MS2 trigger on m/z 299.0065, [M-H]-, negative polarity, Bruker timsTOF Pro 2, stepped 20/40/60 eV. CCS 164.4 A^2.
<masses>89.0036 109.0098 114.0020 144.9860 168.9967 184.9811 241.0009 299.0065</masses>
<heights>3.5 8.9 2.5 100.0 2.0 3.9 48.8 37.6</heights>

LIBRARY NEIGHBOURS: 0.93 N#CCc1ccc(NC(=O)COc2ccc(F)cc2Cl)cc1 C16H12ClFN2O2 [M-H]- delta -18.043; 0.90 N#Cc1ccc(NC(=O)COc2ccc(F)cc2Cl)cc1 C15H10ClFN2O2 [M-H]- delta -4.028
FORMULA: C12H10ClFN2O2S
RDBE: 8
SMILES: Cc1ncsc1NC(=O)COc1ccc(F)c(Cl)c1
NAME: 2-(3-chloro-4-fluorophenoxy)-N-(4-methyl-1,3-thiazol-5-yl)acetamide
